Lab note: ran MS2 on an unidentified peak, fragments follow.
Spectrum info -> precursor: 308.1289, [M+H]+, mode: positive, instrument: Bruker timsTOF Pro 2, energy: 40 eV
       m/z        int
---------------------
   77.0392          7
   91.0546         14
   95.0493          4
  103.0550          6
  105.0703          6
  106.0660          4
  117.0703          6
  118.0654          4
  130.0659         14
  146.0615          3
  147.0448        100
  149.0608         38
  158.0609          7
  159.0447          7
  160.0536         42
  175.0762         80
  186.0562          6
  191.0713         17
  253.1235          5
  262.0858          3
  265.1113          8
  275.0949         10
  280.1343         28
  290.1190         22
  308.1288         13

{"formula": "C19H17NO3", "smiles": "CCc1ccc2oc(C(=O)Nc3ccccc3C)cc(=O)c2c1"}
